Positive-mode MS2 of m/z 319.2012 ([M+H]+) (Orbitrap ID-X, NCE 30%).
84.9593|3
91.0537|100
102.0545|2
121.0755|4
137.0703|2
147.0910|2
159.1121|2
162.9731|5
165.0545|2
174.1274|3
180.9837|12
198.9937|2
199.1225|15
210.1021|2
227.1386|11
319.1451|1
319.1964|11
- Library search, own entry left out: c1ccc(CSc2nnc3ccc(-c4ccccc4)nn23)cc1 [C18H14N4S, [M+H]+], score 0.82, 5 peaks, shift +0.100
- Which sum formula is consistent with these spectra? C18H26N2O3
- Any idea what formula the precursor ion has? C18H27N2O3+
- Identify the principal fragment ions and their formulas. 227.1386 C11H19N2O3+, 199.1225 C13H15N2+, 91.0537 C7H7+
- Diagnostic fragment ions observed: 91.0537 = benzyl/tropylium
- Top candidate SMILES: C1COCC1N1CCCN(C(=O)COCc2ccccc2)CC1
- Structure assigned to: 2-(benzyloxy)-1-[4-(oxolan-3-yl)-1,4-diazepan-1-yl]ethan-1-one
